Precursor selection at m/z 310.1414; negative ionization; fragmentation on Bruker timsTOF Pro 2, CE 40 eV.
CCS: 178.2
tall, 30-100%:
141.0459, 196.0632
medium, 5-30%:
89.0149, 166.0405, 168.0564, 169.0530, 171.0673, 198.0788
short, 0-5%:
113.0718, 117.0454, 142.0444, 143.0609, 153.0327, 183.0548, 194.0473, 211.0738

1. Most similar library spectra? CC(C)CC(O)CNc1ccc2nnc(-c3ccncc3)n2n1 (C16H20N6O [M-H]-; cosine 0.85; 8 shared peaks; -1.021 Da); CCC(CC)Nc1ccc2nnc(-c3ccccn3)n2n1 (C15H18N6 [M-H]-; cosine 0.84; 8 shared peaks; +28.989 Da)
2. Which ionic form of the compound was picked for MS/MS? [M-H]-
3. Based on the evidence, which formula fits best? C15H17N7O
4. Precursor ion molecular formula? C15H16N7O-
5. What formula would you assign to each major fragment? 211.0738 C10H7N6-, 198.0788 C10H8N5-, 196.0632 C10H6N5-
6. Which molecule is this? N-(propan-2-yl)-2-{[3-(pyridin-2-yl)-[1,2,4]triazolo[4,3-b]pyridazin-6-yl]amino}acetamide
7. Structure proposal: CC(C)NC(=O)CNc1ccc2nnc(-c3ccccn3)n2n1
